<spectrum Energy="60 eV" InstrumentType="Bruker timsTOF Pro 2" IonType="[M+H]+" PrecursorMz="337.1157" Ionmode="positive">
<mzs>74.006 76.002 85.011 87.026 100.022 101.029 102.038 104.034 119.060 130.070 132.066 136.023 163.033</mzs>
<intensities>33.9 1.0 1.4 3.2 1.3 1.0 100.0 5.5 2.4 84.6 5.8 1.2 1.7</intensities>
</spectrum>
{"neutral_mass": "336.1079", "formula": "C15H20N4OS2", "fragments": "130.070 C6H12NS+; 102.038 C4H8NS+; 74.006 C2H4NS+", "smiles": "C1CN(C(C)C(=O)N2CCc3c(sc(N)c3C#N)C2)CCS1"}
